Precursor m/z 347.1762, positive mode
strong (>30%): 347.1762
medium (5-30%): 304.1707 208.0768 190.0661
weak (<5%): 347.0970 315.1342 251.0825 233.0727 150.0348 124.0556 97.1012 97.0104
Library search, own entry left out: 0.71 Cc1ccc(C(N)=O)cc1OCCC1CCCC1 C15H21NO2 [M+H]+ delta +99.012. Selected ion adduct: [M+H]+. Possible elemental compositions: C19H23FN2O3 (-1.0 ppm), C14H26N4O4S (+4.2 ppm), C12H28F2N4OS2 (+4.8 ppm); 28 CHNOPSFCl formulas within 5 ppm. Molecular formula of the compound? C19H23FN2O3. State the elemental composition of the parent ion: C19H24FN2O3+. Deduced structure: Fc1ccccc1C1NC(=O)NC(C)=C1C(=O)OCC1CCCCC1. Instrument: Orbitrap ID-X. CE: 20% (normalized).
